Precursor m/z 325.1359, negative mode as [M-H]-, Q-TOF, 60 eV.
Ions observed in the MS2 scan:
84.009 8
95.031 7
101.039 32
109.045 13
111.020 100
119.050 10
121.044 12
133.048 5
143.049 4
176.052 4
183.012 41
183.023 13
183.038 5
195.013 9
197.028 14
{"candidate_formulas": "C19H19FN2O2 (+0.4 ppm), C11H21ClF2N6O (-0.5 ppm), C9H17F3N8O2 (+1.6 ppm), C14H20ClFN6 (+3.0 ppm); 42 CHNOPSFCl formulas within 10 ppm", "formula": "C19H19FN2O2", "precursor_ion": "C19H18FN2O2-", "fragments": "111.020 C4H3N2O2-, 109.045 C7H6F-, 101.039 C8H5-", "smiles": "O=C1NC(Cc2cccc(F)c2)C(=O)NC1CCc1ccccc1"}
